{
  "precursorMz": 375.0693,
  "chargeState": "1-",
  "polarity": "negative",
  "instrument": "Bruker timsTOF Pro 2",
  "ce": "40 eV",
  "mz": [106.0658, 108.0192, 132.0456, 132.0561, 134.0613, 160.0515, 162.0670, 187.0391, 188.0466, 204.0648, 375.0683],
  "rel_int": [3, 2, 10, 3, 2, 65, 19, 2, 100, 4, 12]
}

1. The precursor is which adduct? [M-H]-
2. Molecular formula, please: C17H17ClN4O2S
3. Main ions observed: 188.0466 C9H6N3O2-; 162.0670 C8H8N3O-; 160.0515 C8H6N3O-
4. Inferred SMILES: Cc1[nH]c2ccnn2c(=O)c1CC(=O)NC1CCCc2sc(Cl)cc21
